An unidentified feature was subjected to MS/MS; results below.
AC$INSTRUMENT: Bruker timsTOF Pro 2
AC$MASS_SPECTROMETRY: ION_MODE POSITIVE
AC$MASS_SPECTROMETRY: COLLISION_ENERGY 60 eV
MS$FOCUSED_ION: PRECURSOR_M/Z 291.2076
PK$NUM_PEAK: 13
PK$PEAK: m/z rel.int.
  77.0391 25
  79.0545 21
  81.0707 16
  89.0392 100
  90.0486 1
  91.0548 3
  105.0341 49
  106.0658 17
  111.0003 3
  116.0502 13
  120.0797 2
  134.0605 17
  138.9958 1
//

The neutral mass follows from [M+H]+ as 291.2076 - 1.0073 = 290.2003 Da.
9 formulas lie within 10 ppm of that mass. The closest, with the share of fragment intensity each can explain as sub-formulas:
C10H26N8S +0.7 ppm, 14%
C15H31O3P -2.6 ppm, 6%
C17H26N2O2 +3.1 ppm, 97%
C10H23FN8O +8.4 ppm, 14%
C12H24F2N6 -9.4 ppm, 14%
C17H26N2O2 accounts for the largest share of fragment intensity and is selected (+3.1 ppm, RDBE 6).
MS2 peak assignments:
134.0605 C8H8NO+, loss of C9H19NO
116.0502 C8H6N+, loss of C9H21NO2
106.0658 C7H8N+, loss of C10H19NO2
105.0341 C7H5O+, loss of C10H22N2O; benzoyl
89.0392 C7H5+, loss of C10H22N2O2
81.0707 C6H9+, loss of C11H18N2O2
79.0545 C6H7+, loss of C11H20N2O2
77.0391 C6H5+, loss of C11H22N2O2; phenyl
The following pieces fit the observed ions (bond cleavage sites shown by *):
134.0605 *C(=O)c1ccc(CN)cc1
106.0658 *c1ccc(CN)cc1
105.0341 *C(=O)c1ccc(*)cc1
89.0392 *Cc1ccc(*)cc1
Note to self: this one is CCOC1CC(N(C)C(=O)c2ccc(CN)cc2)C1(C)C, C17H26N2O2.
